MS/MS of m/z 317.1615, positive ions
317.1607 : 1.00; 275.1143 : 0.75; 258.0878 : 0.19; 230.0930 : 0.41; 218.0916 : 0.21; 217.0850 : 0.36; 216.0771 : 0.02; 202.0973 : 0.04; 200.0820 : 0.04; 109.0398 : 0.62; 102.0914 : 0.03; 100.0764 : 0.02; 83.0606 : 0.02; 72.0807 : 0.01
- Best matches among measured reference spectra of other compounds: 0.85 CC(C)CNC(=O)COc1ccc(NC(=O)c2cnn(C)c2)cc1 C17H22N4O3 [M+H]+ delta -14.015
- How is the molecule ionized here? [M+H]+
- Possible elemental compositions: C11H23F3N4OS (-0.8 ppm), C16H20N4O3 (+2.2 ppm), C15H25ClN2O3 (-3.6 ppm), C10H21N8O2P (+5.4 ppm); 36 CHNOPSFCl formulas within 10 ppm
- Formula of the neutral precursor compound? C16H20N4O3
- Elucidated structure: CC(C)NC(=O)COc1ccc(NC(=O)c2cnn(C)c2)cc1
- MS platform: Bruker timsTOF Pro 2
- Collision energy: 20 eV
- Collision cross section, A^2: 185.0
